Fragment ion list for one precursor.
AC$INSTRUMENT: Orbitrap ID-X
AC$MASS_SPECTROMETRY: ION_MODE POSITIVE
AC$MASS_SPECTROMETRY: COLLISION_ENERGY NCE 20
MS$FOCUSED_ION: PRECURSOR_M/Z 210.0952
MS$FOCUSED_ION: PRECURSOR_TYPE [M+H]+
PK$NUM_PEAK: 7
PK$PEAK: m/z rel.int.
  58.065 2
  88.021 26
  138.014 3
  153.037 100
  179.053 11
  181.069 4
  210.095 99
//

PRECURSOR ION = C11H16NOS+
FORMULA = C11H15NOS
RDBE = 5
CLASS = Benzothiazepines
SMILES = COc1ccc2c(c1)CN(C)CCS2
